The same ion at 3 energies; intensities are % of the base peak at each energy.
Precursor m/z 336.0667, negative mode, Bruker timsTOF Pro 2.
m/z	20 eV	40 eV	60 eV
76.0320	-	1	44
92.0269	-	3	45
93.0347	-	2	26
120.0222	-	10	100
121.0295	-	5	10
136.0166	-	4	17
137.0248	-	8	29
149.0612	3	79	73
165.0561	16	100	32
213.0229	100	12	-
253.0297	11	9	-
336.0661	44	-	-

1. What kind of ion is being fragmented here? [M-H]-
2. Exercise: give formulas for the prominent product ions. 213.0229 C9H9O4S-; 149.0612 C9H9O2-; 93.0347 C6H5O-; 92.0269 C4H2N3-; 76.0320 C6H4-
3. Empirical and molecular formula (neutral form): C14H15N3O5S
4. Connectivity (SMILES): C1CC1c1nc(NS(=O)(=O)c2ccc(C(=O)OCC)cc2)no1
